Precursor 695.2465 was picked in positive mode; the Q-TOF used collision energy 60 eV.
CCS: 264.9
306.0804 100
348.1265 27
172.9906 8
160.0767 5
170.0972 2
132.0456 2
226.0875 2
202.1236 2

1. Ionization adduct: [2M+H]+
2. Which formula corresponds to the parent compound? C18H21NO4S
3. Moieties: amide, sulfone, benzene ring, furan
4. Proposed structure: CC(C)c1ccc2c(c1)CCCN2C(=O)c1ccc(S(C)(=O)=O)o1
